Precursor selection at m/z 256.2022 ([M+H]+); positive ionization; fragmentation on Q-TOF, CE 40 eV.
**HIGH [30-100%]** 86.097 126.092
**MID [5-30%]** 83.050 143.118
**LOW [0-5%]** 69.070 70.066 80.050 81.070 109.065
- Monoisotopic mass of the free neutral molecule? 255.1947
- Parent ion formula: C13H26N3O2+
- Which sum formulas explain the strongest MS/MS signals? 143.118 C7H15N2O+; 126.092 C7H12NO+; 86.097 C5H12N+
- How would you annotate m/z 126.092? C7H12NO+
- What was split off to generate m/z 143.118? C6H11NO
- What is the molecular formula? C13H25N3O2
- Index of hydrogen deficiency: 3
- Moieties: amide, primary amine, piperidine
- Putative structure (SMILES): CC(C)(C)C(N)C(=O)N1CCCC(CC(N)=O)C1
